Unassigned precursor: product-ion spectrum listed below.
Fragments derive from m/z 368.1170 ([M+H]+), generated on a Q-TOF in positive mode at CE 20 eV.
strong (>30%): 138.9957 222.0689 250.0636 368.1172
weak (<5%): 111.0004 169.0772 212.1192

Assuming [M+H]+, subtracting the adduct gives 368.1170 - 1.0073 = 367.1097 Da for the neutral.
109 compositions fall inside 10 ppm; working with C20H18ClN3O2 (+2.6 ppm; RDBE 13).
Proposed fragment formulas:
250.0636 C13H13ClNO2+, loss of C7H6N2
222.0689 C12H13ClNO+, loss of C8H6N2O
138.9957 C7H4ClO+, loss of C13H15N3O
Fragment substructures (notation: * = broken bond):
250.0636 *C(=O)C1CCN(C(=O)c2ccc(Cl)cc2)CC1
222.0689 *C1CCN(C(=O)c2ccc(Cl)cc2)CC1
138.9957 *C(=O)c1ccc(Cl)cc1
In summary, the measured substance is N#Cc1ccc(NC(=O)C2CCN(C(=O)c3ccc(Cl)cc3)CC2)cc1, of composition C20H18ClN3O2.
